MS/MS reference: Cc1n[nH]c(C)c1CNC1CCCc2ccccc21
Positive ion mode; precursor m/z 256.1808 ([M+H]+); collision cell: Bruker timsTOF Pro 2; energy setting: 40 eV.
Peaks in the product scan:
m/z 82.065 (3)[C5H8N+] m/z 91.055 (34)[C7H7+] m/z 109.076 (93)[C6H9N2+] m/z 115.054 (3)[C9H7+] m/z 116.062 (7)[C9H8+] m/z 126.103 (8)[C6H12N3+] m/z 129.071 (9)[C10H9+] m/z 131.086 (100)[C10H11+]
CCS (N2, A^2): 217.0
